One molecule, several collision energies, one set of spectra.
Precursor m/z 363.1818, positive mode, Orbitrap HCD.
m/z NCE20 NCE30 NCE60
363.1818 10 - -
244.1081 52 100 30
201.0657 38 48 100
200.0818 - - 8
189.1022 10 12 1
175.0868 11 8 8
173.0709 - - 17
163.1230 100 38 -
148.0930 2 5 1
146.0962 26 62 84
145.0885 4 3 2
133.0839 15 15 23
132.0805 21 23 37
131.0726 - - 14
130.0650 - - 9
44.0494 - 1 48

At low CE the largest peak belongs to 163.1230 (C10H15N2+); by high CE, 201.0657 (C11H9N2O2+) is largest.
- Which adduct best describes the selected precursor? [M+H]+
- Give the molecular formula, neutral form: C21H22N4O2
- What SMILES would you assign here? Cn1c(=O)ccc2ccc(NC(=O)NCCN3CCc4ccccc43)cc21
